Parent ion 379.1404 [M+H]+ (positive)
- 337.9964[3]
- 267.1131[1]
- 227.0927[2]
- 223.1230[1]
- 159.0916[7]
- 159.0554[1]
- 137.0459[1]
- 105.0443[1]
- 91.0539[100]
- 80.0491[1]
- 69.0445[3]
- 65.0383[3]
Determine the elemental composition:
C20H18N4O4
Can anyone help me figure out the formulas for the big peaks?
91.0539 C7H7+; 69.0445 C3H5N2+
Which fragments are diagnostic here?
91.0539 = benzyl/tropylium
Structural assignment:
O=C(N=C(NC(=O)OCc1ccccc1)n1cccn1)OCc1ccccc1
Instrument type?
Orbitrap ID-X
CE:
stepped or merged NCE 15/20/60
